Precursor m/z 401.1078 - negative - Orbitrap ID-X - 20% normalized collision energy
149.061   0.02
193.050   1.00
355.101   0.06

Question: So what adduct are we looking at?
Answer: [M+HCOO]-
Question: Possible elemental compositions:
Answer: C10H21FN6O3S2 (-1.3 ppm), C12H19ClF6N2O (+1.6 ppm), C16H20O9 (-3.2 ppm), C19H23Cl2FO (-3.9 ppm), C15H18ClF5N2 (+4.9 ppm); 54 CHNOPSFCl formulas within 5 ppm
Question: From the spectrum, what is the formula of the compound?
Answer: C16H20O9
Question: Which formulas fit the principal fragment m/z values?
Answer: 355.101 C16H19O9-; 193.050 C10H9O4-
Question: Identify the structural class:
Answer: Organooxygen compounds / Carbohydrates and carbohydrate conjugates
Question: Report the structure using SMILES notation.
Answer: COc1ccc(C=CC(=O)O)c(OC2OC(CO)C(O)C(O)C2O)c1
Question: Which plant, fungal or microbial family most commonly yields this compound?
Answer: Asteraceae
